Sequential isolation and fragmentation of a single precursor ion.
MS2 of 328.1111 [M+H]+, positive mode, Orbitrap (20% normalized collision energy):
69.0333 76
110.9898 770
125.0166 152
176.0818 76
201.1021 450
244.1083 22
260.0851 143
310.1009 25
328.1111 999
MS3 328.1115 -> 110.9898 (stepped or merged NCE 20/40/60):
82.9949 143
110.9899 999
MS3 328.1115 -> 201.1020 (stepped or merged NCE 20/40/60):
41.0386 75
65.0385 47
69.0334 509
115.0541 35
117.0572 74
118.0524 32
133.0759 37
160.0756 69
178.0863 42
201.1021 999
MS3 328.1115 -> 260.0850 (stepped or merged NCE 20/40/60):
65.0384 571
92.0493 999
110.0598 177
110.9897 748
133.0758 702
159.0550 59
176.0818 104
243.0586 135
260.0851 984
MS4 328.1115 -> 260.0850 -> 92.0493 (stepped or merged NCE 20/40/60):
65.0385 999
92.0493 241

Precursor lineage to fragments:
C17H18N3O2S+ -(C12H15N3O)-> C5H3OS+
C17H18N3O2S+ -(C5H5NOS)-> C12H13N2O+
C17H18N3O2S+ -(C4H4O)-> C13H14N3OS+ -(C7H8N2OS)-> C6H6N+
MolecularFormula: C17H17N3O2S
Identify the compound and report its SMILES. C(=O)(Nc1cccc(C(C)=NNC(=O)c2cccs2)c1)C1CC1
